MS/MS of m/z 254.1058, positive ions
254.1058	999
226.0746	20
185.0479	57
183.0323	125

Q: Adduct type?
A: [M+H]+
Q: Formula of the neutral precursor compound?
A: C12H16ClN3O
Q: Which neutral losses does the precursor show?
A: C4H9N (pyrrolidine) to 183.0323
Q: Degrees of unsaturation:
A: 6
Q: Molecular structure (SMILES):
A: CCNc1ncc(C(=O)N2CCCC2)cc1Cl
Q: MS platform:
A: Orbitrap ID-X
Q: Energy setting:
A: 20% (normalized)
